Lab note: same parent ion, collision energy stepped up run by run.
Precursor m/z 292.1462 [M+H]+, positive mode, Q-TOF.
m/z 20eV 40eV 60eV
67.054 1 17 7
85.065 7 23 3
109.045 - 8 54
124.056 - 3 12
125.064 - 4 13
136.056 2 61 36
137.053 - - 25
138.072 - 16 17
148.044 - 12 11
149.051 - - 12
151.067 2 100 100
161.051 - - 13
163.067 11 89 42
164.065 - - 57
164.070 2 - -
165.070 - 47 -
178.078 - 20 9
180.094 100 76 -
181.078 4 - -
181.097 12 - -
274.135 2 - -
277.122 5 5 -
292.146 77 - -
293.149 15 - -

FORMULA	C15H18FN3O2
SMILES	Cc1c(F)cccc1NCc1noc(C2CCOCC2)n1
NAME	3-fluoro-2-methyl-N-{[5-(oxan-4-yl)-1,2,4-oxadiazol-3-yl]methyl}aniline
